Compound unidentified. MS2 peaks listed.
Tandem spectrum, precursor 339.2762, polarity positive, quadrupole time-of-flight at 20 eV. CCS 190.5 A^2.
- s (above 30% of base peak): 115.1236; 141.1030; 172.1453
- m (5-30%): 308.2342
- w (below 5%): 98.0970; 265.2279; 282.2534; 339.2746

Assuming [M+H]+, what neutral mass results? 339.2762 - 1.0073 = 338.2689 Da.
Even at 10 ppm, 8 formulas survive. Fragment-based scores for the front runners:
C11H34N10S +0.2 ppm, 82%
C18H34N4O2 +2.2 ppm, 100%
C11H31FN10O +6.8 ppm, 83%
C13H32F2N8 -8.5 ppm, 68%
Fragment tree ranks C18H34N4O2 first (+2.2 ppm, RDBE 4).
Assign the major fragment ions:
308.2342 C17H30N3O2+, loss of methylamine (CH5N)
172.1453 C8H18N3O+, loss of C10H17NO
141.1030 C7H13N2O+, loss of C11H22N2O
115.1236 C6H15N2+, loss of C12H20N2O2
98.0970 C6H12N+, loss of C12H23N3O2
Candidate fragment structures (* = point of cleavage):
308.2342 *C(=O)NCC1CCCCN1C(=O)NCC1CCCCC1CC
172.1453 *N1CCCCC1CNC(=O)NC
115.1236 *NCC1CCCCN1*
98.0970 *CC1CCCCN1*
Identified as N(C)C(=O)NCC1CCCCN1C(=O)NCC1CCCCC1CC (molecular formula C18H34N4O2).
